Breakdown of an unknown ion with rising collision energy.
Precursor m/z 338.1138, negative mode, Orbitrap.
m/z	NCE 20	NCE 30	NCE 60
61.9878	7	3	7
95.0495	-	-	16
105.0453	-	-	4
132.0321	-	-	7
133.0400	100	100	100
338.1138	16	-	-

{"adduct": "[M-H]-", "fragments": "95.0495 C6H7O-", "formula": "C18H17N3O4", "smiles": "N(CCn1cc(-c2ccco2)cn1)C(=O)c1ccc(C(=O)OC)cc1"}
